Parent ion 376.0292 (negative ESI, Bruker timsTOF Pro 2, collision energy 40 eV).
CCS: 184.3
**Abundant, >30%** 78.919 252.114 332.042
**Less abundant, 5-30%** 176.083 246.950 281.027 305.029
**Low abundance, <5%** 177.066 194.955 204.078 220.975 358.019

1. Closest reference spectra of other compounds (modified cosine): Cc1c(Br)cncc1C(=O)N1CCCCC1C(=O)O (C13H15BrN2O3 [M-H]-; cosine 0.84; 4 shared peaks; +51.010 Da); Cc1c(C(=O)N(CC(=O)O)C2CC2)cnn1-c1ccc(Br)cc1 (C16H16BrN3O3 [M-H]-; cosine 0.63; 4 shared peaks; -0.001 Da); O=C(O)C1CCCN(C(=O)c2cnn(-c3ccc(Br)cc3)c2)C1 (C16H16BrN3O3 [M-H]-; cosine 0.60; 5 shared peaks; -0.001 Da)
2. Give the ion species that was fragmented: [M-H]-
3. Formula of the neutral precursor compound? C16H16BrN3O3
4. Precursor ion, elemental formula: C16H15BrN3O3-
5. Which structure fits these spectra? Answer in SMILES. O=C(O)C1CCCCN1C(=O)c1cn(-c2ccc(Br)cc2)cn1
6. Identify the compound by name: (2R)-1-[1-(4-bromophenyl)-1H-imidazole-4-carbonyl]piperidine-2-carboxylic acid
